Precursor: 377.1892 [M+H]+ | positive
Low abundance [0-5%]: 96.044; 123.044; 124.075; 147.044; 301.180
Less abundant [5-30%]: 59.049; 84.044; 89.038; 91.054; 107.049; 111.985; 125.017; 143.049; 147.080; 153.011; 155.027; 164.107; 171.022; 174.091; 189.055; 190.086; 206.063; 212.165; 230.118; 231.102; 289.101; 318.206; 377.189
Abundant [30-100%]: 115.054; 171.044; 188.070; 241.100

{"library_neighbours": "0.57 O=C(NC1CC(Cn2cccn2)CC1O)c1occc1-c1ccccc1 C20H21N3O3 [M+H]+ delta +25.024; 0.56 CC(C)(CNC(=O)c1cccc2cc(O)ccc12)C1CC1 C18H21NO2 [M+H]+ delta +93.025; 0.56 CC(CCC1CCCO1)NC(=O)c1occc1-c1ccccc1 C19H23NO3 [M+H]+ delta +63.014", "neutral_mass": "376.1821", "formula": "C20H28N2O3S", "fragments": "241.100 C11H17N2O2S+; 171.022 C6H7N2O2S+; 115.054 C9H7+", "diagnostic_ions": "91.054 = benzyl/tropylium", "smiles": "CCCCCOC(=O)C1=C(C)NC(=S)NC1c1ccccc1OCCC", "name": "pentyl 6-methyl-4-[2-(propyloxy)phenyl]-2-thioxo-1,2,3,4-tetrahydropyrimidine-5-carboxylate", "instrument": "Orbitrap ID-X, MSn scans merged into one pseudo-MS2", "collision_energy": "merged NCE 20/30/40/60"}
